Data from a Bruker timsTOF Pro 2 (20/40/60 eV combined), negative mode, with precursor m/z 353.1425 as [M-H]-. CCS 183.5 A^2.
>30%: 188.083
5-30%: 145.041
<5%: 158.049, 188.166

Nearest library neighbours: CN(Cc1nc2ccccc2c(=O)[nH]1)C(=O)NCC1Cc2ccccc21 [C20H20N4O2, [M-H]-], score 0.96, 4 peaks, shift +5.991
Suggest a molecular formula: C19H19FN4O2
Major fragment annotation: 188.083 C10H10N3O-; 145.041 C8H5N2O-
Functional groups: urea, benzene ring, pyrimidine, aryl fluoride
Molecule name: 1-[2-(4-fluorophenyl)ethyl]-3-methyl-3-[(4-oxo-3,4-dihydroquinazolin-2-yl)methyl]urea
Report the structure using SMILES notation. CN(Cc1nc2ccccc2c(=O)[nH]1)C(=O)NCCc1ccc(F)cc1
